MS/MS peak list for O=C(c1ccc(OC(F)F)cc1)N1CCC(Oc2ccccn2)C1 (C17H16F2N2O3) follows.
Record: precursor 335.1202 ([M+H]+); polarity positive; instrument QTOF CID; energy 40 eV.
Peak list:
INTENSE [> 30 %]: [121.029,171.026]
MODERATE [5–30 %]: [96.045]
FAINT [≤ 5 %]: [78.035,240.084]
CCS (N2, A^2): 175.6
